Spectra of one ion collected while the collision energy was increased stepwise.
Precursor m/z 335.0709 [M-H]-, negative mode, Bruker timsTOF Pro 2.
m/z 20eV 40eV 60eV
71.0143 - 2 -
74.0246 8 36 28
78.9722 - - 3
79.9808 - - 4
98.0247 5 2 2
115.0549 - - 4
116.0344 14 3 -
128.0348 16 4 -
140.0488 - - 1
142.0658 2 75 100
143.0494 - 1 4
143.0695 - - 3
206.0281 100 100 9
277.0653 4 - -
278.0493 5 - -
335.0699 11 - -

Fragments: 206.0281 C10H8NO2S-; 128.0348 C5H6NO3-; 116.0344 C4H6NO3-; 74.0246 C2H4NO2-
Formula: C15H16N2O5S
Smiles: NC(=O)COC(=O)CCNS(=O)(=O)c1ccc2ccccc2c1
